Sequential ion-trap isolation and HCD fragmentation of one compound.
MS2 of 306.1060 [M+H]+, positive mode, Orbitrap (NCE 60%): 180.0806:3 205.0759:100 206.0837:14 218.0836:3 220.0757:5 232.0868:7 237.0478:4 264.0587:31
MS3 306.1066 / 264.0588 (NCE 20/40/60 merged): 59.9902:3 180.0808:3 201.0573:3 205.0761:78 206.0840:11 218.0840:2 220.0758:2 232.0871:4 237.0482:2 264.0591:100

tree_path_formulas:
C18H16N3S+, minus C3H6 gives C15H10N3S+
FORMULA	C18H15N3S
SMILES	c12ccccc1c1nnc(SCCC)nc1c1ccccc21
